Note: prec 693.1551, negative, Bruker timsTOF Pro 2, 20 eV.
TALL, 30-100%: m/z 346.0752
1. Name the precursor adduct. [2M-H]-
2. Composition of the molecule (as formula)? C17H17NO5S
3. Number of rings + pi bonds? 10
